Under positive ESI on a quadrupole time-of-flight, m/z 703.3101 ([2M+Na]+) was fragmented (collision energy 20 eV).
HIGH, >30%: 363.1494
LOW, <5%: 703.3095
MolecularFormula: C17H22F2N2O3.
